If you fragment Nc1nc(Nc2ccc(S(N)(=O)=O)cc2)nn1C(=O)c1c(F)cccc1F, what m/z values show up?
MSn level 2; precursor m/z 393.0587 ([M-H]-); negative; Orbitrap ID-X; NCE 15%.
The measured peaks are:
151.0313  5 / 221.0133  72 = C8H5N4O2S- / 241.0193  2 / 373.0506  100 / 393.0568  21 = C15H11F2N6O3S-
